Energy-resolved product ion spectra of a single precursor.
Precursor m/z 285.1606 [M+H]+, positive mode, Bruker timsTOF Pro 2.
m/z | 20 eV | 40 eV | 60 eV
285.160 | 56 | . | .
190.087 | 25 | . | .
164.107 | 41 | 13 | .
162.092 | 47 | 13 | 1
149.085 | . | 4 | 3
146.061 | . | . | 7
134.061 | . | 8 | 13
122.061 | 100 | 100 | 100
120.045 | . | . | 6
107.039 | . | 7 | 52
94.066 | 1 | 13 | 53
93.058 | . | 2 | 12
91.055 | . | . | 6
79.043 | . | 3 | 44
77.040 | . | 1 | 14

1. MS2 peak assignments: 190.087 C11H12NO2+; 164.107 C10H14NO+; 162.092 C10H12NO+; 134.061 C8H8NO+; 122.061 C7H8NO+; 107.039 C6H5NO+; 94.066 C6H8N+; 93.058 C6H7N+
2. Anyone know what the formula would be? C17H20N2O2
3. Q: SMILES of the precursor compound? CCc1[nH]ccc1C(=O)N1CC(C)Oc2cc(C)ccc21
